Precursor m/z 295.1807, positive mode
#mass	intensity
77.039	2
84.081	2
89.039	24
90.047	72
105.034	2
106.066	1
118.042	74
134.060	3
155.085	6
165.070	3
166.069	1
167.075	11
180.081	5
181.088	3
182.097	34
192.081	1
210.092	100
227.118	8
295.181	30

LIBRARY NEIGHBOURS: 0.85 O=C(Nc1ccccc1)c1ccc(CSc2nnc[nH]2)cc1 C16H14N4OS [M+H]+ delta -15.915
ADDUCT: [M+H]+
CANDIDATE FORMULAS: C19H22N2O (+0.7 ppm), C9H20F2N8O (+2.1 ppm), C17H27O2P (-4.9 ppm), C18H27ClO (-5.5 ppm), C13H27ClN2O3 (+8.2 ppm); 15 CHNOPSFCl formulas within 10 ppm
FORMULA: C19H22N2O
NAME: 4-[(cyclopentylamino)methyl]-N-phenylbenzamide
SMILES: O=C(Nc1ccccc1)c1ccc(CNC2CCCC2)cc1
INSTRUMENT: Bruker timsTOF Pro 2
COLLISION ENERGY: 20/40/60 eV combined
CCS: 186.9
